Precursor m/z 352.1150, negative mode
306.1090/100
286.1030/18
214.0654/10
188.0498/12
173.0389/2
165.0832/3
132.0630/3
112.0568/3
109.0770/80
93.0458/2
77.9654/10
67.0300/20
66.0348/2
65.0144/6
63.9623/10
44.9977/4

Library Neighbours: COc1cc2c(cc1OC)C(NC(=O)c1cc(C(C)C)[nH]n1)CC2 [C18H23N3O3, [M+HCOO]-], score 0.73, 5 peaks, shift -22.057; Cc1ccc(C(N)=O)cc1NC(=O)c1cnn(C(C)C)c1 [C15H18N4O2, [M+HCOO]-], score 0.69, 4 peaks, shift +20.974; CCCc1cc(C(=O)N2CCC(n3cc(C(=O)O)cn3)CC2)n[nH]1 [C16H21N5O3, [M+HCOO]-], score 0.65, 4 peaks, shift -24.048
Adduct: [M+HCOO]-
Candidate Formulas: C12H19F2N3O2S (+0.6 ppm), C11H21ClF3NO3 (+1.9 ppm), C15H18FN3OS (+4.3 ppm); 18 CHNOPSFCl formulas within 5 ppm
Formula: C12H19F2N3O2S
Precursor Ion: C13H20F2N3O4S-
Fragments: 306.1090 C12H18F2N3O2S-; 109.0770 C6H9N2-; 67.0300 C3H3N2-
Smiles: CC(C)n1cc(S(=O)(=O)NC2CCC(F)(F)CC2)cn1
Name: N-(4,4-difluorocyclohexyl)-1-(propan-2-yl)-1H-pyrazole-4-sulfonamide
Instrument: Orbitrap ID-X, MSn scans merged into one pseudo-MS2
Collision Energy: NCE 15/20/40/60 merged
